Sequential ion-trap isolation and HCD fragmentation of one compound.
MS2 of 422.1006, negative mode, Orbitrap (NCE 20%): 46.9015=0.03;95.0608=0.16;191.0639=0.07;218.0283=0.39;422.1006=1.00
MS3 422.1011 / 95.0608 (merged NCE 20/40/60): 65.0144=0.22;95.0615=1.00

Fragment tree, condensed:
C19H21FN3O3S2-, minus C14H14FNO3S2 gives C5H7N2-
1. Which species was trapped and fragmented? [M-H]-
2. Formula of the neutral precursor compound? C19H22FN3O3S2
3. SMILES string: CCOc1ccc(S(=O)(=O)NCC(c2ccsc2)n2nc(C)cc2C)cc1F
